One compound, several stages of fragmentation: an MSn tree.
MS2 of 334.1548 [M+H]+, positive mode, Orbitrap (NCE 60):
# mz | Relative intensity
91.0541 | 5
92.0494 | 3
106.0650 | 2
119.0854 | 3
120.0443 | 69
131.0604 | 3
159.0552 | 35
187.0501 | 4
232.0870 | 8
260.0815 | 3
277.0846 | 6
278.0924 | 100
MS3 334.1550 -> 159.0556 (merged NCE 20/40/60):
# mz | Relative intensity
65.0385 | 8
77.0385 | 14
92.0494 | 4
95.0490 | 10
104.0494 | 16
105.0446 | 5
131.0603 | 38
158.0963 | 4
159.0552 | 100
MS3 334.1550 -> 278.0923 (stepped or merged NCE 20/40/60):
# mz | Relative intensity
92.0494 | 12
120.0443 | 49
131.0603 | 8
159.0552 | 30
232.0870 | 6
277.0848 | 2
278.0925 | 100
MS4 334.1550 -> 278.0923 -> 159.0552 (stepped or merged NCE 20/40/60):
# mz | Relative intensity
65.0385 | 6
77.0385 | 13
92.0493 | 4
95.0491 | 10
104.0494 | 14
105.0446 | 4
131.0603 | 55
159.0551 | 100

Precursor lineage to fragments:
C20H20N3O2+ -(C4H8)-> C16H12N3O2+
1. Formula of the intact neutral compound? C20H19N3O2
2. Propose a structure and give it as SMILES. CCCCn1c(=O)c(-c2nc3ccccc3[nH]2)c(O)c2ccccc21
